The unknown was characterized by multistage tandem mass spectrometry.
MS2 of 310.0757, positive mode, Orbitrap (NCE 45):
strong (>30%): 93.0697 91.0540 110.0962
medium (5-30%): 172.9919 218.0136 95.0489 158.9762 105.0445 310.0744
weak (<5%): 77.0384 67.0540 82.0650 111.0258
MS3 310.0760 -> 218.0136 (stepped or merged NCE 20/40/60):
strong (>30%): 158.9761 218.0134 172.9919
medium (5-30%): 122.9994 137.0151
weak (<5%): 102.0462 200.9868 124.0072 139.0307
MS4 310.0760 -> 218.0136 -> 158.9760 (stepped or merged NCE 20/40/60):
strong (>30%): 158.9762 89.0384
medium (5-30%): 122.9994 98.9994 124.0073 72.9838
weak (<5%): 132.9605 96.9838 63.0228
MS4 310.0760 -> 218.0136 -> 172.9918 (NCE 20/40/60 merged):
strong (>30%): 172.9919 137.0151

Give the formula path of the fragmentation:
C16H18Cl2NO+ -(C7H8)-> C9H10Cl2NO+ -(C2H5NO)-> C7H5Cl2+
C16H18Cl2NO+ -(C7H8)-> C9H10Cl2NO+ -(CH3NO)-> C8H7Cl2+
Note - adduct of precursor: [M+H]+
What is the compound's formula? C16H17Cl2NO
Output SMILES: O=C(CCc1ccc(Cl)cc1Cl)N1C2C=CCC1CC2
